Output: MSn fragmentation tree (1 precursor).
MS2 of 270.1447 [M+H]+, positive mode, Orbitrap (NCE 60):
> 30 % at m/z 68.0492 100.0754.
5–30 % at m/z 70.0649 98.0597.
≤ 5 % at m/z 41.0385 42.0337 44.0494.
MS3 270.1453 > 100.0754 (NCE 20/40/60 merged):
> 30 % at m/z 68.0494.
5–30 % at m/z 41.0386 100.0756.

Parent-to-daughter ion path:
C12H20N3O4+ -(C7H10N2O3)-> C5H10NO+
Q: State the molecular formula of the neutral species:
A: C12H19N3O4
Q: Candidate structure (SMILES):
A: COC1CC(C(N)=O)N(C(=O)C2CC(=O)N(C)C2)C1
